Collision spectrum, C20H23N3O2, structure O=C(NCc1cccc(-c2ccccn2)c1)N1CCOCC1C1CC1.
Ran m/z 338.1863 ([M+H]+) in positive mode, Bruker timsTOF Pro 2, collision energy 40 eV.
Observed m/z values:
strong (>30%): 168.0810 [C12H10N+] 211.0869 [C13H11N2O+]
medium (5-30%): 128.1075 [C7H14NO+] 167.0733 [C12H9N+]
CCS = 179.0
